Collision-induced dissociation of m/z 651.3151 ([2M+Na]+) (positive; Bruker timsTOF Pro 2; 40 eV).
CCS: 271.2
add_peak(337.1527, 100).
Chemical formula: C18H22N2O3
